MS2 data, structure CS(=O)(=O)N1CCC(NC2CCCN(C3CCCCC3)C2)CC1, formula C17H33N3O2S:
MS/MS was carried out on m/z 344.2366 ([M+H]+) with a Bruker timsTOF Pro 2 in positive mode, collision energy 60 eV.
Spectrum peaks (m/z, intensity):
• {67.054, 3.0} "C5H7+"
• {82.065, 3.5} "C5H8N+"
• {83.085, 13.8} "C6H11+"
• {84.081, 100.0} "C5H10N+"
• {166.160, 27.7} "C11H20N+"
CCS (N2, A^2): 176.8
